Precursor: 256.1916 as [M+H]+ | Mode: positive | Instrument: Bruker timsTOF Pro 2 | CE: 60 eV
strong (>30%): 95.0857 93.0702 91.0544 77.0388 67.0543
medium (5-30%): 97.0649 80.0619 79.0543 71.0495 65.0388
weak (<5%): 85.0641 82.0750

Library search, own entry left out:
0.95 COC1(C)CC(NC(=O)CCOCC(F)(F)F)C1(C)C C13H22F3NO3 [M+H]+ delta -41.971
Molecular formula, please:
C14H25NO3
Which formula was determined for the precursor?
C14H26NO3+
Elucidated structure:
COC1(C)CC(NC(=O)CC2CCCO2)C1(C)C
